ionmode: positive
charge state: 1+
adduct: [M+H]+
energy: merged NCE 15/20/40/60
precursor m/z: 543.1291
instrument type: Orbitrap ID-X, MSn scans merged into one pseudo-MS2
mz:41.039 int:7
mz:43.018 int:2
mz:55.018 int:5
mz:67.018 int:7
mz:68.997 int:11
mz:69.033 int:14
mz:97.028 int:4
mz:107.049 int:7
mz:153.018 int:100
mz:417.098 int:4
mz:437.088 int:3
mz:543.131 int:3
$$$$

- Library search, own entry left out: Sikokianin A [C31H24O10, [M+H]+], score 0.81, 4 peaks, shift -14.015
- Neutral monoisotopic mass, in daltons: 542.1213
- Provide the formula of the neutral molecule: C30H22O10
- Compound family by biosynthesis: Shikimates and Phenylpropanoids / Flavonoids / Flavanones
- Functional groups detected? ketone; phenol; benzene ring
- Structure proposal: c1(O)cc(O)c2c(c1)OC(c1ccc(O)cc1)C(C1C(=O)c3c(O)cc(O)cc3OC1c1ccc(O)cc1)C2=O
- From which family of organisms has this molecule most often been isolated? Thymelaeaceae
